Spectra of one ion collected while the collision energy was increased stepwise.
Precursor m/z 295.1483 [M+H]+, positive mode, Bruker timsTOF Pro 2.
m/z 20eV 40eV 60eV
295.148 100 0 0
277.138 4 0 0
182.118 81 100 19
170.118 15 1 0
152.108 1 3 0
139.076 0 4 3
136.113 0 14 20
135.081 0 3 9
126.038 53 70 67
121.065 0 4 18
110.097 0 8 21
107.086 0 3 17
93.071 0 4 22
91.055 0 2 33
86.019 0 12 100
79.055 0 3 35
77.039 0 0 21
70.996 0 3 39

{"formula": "C15H22N2O2S", "name": "2-[(4,5-dimethyl-1,3-thiazol-2-yl)methyl]-2-azaspiro[4.4]nonane-4-carboxylic acid", "smiles": "Cc1nc(CN2CC(C(=O)O)C3(CCCC3)C2)sc1C"}
